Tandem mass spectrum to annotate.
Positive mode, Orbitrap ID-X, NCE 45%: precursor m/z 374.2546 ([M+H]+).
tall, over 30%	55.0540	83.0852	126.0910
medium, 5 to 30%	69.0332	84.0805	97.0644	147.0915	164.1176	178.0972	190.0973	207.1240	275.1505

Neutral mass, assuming [M+H]+: 374.2546 - 1.0073 = 373.2473 Da.
5 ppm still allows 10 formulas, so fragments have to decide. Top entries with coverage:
C20H39NOS2 0.0 ppm, 87%
C20H31N5O2 -1.2 ppm, 100%
C17H32FN5O3 -4.3 ppm, 72%
Annotation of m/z 190.0973 as C10H12N3O+ requires C20H31N5O2; C20H39NOS2 cannot supply it.
Best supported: C20H31N5O2, mass error -1.2 ppm, RDBE 8.
Peak-by-peak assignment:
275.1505 C14H19N4O2+, loss of C6H13N
207.1240 C10H15N4O+, loss of C10H17NO
190.0973 C10H12N3O+, loss of C10H20N2O
178.0972 C9H12N3O+, loss of C11H20N2O
126.0910 C7H12NO+, loss of C13H20N4O
84.0805 C5H10N+, loss of C15H22N4O2; tetrahydropyridinium (piperidine type)
83.0852 C6H11+, loss of C14H21N5O2
69.0332 C4H5O+, loss of C16H27N5O
55.0540 C4H7+, loss of C16H25N5O2
Structural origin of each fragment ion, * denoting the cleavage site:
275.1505 *C(=O)N1CC(CNC(=O)C2CC2)C(c2cncn2C)C1
190.0973 *CC1CN(C(*)=O)CC1c1cncn1C
178.0972 *C(=O)N1CC(*)C(c2cncn2C)C1
126.0910 *C(=O)N1CCC(C)CC1
Match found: C20H31N5O2 / CC1CCN(C(=O)N2CC(CNC(=O)C3CC3)C(c3cncn3C)C2)CC1
